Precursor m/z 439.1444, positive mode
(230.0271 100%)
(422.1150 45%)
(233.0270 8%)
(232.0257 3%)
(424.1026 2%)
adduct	[M+NH4]+
formula	C22H19N3O4S
fragments	422.1150 C22H20N3O4S+; 230.0271 C12H8NO2S+
neutral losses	H3N (ammonia from the adduct) to 422.1150
smiles	CNC(=O)C1CN(C(=O)c2cccc(NC(=O)c3cccs3)c2)c2ccccc2O1
name	N-methyl-4-[3-(thiophene-2-amido)benzoyl]-3,4-dihydro-2H-1,4-benzoxazine-2-carboxamide
instrument	Bruker timsTOF Pro 2
collision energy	20 eV
